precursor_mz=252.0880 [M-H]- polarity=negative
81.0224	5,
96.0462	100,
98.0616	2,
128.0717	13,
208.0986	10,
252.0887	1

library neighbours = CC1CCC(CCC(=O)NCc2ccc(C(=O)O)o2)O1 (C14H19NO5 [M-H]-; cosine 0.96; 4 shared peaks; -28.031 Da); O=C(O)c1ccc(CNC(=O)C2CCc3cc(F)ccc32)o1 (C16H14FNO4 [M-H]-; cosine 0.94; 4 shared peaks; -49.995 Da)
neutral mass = 253.0950
formula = C12H15NO5
fragments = 208.0986 C11H14NO3-, 128.0717 C6H10NO2-, 96.0462 C5H6NO-
groups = carboxylic acid; amide; furan
smiles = O=C(CC1CCOC1)NCc1ccc(C(=O)O)o1
instrument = Bruker timsTOF Pro 2
collision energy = stepped 20/40/60 eV
ccs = 163.4
